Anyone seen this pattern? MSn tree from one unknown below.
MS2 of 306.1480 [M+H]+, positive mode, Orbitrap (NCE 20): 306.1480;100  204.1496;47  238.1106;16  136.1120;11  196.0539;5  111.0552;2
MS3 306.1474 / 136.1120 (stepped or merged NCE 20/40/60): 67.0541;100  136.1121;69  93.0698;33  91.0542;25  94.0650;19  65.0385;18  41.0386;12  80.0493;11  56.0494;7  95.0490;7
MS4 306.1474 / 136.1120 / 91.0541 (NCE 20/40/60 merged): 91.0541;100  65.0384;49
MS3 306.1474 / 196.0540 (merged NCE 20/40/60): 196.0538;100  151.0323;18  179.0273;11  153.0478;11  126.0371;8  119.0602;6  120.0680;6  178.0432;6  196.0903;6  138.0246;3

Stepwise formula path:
C15H21ClN5+, minus C6H7ClN4 gives C9H14N+, minus C2H7N gives C7H7+
{"formula": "C15H20ClN5", "smiles": "Clc1cnn(C2CC3CCC(C2)N3CCn2cccn2)c1"}
